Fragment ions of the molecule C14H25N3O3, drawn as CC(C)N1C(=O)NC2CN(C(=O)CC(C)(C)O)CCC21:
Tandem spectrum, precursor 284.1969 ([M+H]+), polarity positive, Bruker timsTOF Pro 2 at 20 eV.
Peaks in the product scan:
• 83.049=11 <C5H7O+>
• 98.097=8 <C6H12N+>
• 126.093=3 <C7H12NO+>
• 142.099=2 <C6H12N3O+>
• 168.077=17 <C7H10N3O2+>
• 184.146=65 <C9H18N3O+>
• 210.124=11 <C10H16N3O2+>
• 266.187=100 <C14H24N3O2+>
• 284.197=5 <C14H26N3O3+>
Collision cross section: 163.2
